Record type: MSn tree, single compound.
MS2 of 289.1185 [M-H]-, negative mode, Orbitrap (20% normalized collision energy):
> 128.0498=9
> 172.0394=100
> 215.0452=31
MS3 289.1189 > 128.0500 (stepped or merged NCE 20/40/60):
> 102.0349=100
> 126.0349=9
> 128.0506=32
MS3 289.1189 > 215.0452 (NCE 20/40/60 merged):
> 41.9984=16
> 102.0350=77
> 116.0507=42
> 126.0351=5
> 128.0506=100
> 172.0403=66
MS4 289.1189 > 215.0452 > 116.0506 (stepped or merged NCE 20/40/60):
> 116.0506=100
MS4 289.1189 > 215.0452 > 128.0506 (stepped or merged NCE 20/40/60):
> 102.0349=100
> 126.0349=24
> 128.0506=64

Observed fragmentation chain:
C15H17N2O4- -(C6H11NO4)-> C9H6N-
C15H17N2O4- -(C4H10O)-> C11H7N2O3- -(C3HNO3)-> C8H6N-
C15H17N2O4- -(C4H10O)-> C11H7N2O3- -(C2HNO3)-> C9H6N-
- Composition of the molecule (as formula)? C15H18N2O4
- Elucidated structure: c1cc(CC(NC(=O)OC(C)(C)C)C(=O)O)ccc1C#N
